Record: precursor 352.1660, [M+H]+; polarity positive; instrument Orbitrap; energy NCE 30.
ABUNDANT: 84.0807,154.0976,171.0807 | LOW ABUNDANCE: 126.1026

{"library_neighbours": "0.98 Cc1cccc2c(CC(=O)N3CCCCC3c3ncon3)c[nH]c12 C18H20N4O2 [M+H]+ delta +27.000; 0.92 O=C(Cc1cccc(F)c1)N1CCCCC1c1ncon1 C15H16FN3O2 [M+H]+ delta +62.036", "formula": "C20H21N3O3", "precursor_ion": "C20H22N3O3+", "fragments": "171.0807 C12H11O+; 154.0976 C7H12N3O+; 84.0807 C5H10N+", "diagnostic_ions": "84.0807 = tetrahydropyridinium (piperidine type)", "groups": "amide, methoxy, benzene ring, piperidine", "smiles": "COc1ccc2cccc(CC(=O)N3CCCCC3c3ncon3)c2c1"}
